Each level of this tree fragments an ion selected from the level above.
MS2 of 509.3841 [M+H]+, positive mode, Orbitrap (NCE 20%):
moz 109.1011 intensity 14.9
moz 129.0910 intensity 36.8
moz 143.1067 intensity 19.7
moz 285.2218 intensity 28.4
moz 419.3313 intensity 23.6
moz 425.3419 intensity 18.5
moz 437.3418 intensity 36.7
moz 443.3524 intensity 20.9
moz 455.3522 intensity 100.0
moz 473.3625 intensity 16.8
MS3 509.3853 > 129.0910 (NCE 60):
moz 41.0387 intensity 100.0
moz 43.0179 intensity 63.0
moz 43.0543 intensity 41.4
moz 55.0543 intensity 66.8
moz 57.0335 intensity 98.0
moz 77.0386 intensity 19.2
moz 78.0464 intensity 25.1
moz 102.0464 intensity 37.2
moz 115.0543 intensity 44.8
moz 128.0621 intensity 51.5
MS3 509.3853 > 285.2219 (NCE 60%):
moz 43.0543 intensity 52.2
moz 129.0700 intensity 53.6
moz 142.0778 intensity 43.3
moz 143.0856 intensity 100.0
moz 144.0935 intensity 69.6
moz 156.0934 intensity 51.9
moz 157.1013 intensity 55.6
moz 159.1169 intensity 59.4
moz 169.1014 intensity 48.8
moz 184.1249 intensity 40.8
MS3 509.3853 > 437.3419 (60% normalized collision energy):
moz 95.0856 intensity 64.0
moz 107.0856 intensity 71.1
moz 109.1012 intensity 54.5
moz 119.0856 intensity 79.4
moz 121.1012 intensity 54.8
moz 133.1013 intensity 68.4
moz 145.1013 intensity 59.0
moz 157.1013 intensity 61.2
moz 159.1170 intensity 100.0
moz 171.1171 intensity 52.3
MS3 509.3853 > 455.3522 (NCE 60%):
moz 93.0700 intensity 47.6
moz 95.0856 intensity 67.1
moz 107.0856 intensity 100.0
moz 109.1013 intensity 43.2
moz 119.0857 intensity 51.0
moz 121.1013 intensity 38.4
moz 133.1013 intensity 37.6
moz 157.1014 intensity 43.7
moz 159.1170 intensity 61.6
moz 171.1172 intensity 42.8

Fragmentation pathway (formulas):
C30H53O6+ -(C23H40O4)-> C7H13O2+
C30H53O6+ -(C10H24O5)-> C20H29O+
C30H53O6+ -(H8O4)-> C30H45O2+
C30H53O6+ -(H6O3)-> C30H47O3+
- Predicted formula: C30H52O6
- NPClassifier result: Terpenoids / Triterpenoids / Lanostane, Tirucallane and Euphane triterpenoids
- Molecular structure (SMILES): CC(C)(O)C(O)CCC(CO)C1CCC2(C)C3=C(CC(O)C12C)C1(C)CC(O)C(O)C(C)(C)C1CC3
- Identify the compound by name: Fasciculol C
- Top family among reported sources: Strophariaceae
